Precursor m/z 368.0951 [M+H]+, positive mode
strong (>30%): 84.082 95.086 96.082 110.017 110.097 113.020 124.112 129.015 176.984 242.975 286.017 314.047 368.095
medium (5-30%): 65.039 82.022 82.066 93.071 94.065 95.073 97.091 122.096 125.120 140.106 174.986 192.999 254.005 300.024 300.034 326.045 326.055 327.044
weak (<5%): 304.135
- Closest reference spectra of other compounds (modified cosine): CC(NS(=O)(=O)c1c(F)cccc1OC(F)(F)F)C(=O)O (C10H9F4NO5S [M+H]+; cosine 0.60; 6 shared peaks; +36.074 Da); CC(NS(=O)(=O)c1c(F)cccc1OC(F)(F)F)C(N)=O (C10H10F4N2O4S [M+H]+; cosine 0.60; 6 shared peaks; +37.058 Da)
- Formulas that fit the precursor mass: C20H15ClFN3O (-2.6 ppm), C15H17F4NO3S (+3.5 ppm), C11H22N5O3PS2 (-6.4 ppm), C12H24ClF2NO3S2 (+6.5 ppm), C18H14FN5OS (-6.8 ppm); 123 CHNOPSFCl formulas within 10 ppm
- Neutral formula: C15H17F4NO3S
- Assign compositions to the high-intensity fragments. 286.017 C9H8F4NO3S+; 242.975 C7H3F4O3S+; 110.097 C7H12N+; 110.017 C6H3FO+; 95.086 C7H11+
- Candidate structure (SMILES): CN(C(C1CC1)C1CC1)S(=O)(=O)c1c(F)cccc1OC(F)(F)F
- Instrument: Bruker timsTOF Pro 2
- Which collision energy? stepped 20/40/60 eV
- Collision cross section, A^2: 166.7
